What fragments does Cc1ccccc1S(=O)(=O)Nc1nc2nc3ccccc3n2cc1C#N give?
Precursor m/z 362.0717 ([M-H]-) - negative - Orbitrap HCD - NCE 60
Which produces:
90.0089 100.0%; 142.0398 34.0%; 208.0612 8.5%; 65.0138 5.3%; 64.0059 3.2%; 207.0533 2.6%
